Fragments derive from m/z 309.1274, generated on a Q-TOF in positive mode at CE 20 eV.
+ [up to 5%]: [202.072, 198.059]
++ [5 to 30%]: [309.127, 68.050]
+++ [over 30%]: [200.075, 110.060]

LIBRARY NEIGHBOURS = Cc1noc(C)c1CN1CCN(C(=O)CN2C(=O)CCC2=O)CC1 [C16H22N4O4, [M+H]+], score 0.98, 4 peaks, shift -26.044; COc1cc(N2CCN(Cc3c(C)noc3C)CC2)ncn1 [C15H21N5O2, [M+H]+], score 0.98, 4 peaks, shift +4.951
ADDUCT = [M+H]+
FORMULA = C15H20N2O3S
FRAGMENTS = 200.075 C9H14NO2S+, 198.059 C9H12NO2S+, 110.060 C6H8NO+, 68.050 C4H6N+
SMILES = Cc1noc(C)c1CN(C)CCS(=O)(=O)c1ccccc1
